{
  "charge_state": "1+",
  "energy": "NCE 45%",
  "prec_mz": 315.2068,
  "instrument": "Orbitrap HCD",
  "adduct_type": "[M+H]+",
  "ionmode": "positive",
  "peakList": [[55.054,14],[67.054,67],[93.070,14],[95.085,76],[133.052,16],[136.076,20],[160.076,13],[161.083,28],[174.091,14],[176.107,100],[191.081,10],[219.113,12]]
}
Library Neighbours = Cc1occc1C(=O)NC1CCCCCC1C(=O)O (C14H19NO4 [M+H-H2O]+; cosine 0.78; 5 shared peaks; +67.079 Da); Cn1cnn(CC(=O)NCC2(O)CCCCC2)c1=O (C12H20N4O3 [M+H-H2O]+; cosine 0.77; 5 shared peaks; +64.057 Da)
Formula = C19H26N2O2
Precursor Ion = C19H27N2O2+
Fragments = 176.107 C11H14NO+; 95.085 C7H11+; 67.054 C5H7+
Groups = amide; methoxy; aniline nitrogen; benzene ring; pyrrolidine
Smiles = COc1ccccc1N1CCC(NC(=O)C(C2CC2)C2CC2)C1
